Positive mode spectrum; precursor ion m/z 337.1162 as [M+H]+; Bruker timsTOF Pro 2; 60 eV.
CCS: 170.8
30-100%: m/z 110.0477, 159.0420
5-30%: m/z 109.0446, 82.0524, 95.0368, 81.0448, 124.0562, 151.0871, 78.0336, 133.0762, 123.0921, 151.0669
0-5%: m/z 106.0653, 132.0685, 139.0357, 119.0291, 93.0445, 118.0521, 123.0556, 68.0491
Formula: C17H15F3N2O2
Groups: amide, benzene ring, pyridine, trifluoromethyl
Smiles: CC1CN(C(=O)Cc2cccc(C(F)(F)F)c2)c2cccnc2O1
Name: 1-{3-methyl-1H,2H,3H-pyrido[2,3-b][1,4]oxazin-1-yl}-2-[3-(trifluoromethyl)phenyl]ethan-1-one
